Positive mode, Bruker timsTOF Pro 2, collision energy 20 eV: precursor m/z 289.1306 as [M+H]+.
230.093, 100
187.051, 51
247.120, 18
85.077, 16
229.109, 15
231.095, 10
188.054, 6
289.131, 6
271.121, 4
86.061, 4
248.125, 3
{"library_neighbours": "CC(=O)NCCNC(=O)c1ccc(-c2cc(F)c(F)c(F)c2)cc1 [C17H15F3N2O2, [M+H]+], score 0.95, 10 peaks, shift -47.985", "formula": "C14H16N4O3", "smiles": "CC(=O)NCCNC(=O)c1ccc(-c2nc(C)no2)cc1"}
